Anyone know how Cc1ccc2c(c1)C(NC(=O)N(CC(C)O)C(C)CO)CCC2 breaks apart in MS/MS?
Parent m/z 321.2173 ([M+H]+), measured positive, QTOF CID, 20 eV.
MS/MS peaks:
116.108[8.9%]
134.119[100.0%]
142.087[2.1%]
145.102[16.0%]
160.098[9.2%]
177.124[9.1%]
